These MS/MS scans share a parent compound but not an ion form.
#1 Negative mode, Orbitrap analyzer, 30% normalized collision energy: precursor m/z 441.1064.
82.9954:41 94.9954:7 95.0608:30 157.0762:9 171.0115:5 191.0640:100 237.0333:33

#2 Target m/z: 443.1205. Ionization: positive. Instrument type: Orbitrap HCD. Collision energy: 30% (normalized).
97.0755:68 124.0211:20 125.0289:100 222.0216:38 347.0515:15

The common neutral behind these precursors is 442.1137 from 441.1064 as [M-H]-, 442.1132 from 443.1205 as [M+H]+.
1. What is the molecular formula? C21H22N4O3S2
2. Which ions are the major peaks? from the [M-H]- precursor, 237.0333 C10H9N2O3S-; 191.0640 C10H11N2S-
3. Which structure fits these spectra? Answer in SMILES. Cc1cc(C)n(C(CNS(=O)(=O)c2ccc(-c3coc(C)n3)cc2)c2cccs2)n1
